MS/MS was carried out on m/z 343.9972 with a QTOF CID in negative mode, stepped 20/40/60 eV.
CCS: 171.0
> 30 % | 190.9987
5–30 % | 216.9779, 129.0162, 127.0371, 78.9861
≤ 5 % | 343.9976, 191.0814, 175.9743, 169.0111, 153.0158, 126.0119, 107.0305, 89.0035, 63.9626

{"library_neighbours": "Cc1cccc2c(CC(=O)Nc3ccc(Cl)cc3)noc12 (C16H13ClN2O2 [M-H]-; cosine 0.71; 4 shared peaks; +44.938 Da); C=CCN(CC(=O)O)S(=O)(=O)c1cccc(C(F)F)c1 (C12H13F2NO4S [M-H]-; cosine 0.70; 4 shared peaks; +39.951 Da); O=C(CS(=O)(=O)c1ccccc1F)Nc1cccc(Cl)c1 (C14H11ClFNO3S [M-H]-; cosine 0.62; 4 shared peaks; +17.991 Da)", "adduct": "[M-H]-", "formula": "C14H10ClF2NO3S", "precursor_ion": "C14H9ClF2NO3S-", "rdbe": "9", "groups": "amide, sulfone, benzene ring, aryl fluoride, aryl chloride", "smiles": "O=C(CS(=O)(=O)c1ccc(F)c(F)c1)Nc1cccc(Cl)c1"}
